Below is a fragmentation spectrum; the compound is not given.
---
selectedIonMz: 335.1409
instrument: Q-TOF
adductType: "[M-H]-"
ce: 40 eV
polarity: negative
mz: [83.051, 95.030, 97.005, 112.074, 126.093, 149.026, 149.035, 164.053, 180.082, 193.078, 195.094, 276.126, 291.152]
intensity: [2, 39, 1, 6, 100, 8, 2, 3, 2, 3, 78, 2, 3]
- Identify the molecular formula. C17H21FN2O4
- SMILES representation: CC(NC(=O)CN1CCCCCC1=O)(C(=O)O)c1ccc(F)cc1
